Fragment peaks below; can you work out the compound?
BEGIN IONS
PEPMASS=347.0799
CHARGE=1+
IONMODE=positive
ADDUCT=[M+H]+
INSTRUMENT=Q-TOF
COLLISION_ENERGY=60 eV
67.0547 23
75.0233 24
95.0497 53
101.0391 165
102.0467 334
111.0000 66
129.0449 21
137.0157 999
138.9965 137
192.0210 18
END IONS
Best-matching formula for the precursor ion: C17H16ClN2O4+
Peak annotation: 111.0000 C6H4Cl+, 95.0497 C6H7O+
MolecularFormula: C17H15ClN2O4
Which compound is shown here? 3-{[5-(3-chlorophenyl)-1,3-oxazol-2-yl]methyl}-1-oxa-3-azaspiro[4.4]nonane-2,4-dione
Elucidated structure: O=C1OC2(CCCC2)C(=O)N1Cc1ncc(-c2cccc(Cl)c2)o1
